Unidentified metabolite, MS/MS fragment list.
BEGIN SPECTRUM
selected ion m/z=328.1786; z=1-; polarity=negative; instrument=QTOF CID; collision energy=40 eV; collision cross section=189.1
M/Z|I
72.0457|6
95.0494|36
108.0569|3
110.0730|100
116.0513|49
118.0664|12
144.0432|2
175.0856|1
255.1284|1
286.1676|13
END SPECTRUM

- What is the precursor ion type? [M-H]-
- Candidate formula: C17H23N5O2
- Tentative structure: CC(=O)N(C)Cc1ccccc1NCC(=O)Nc1cc(C)nn1C
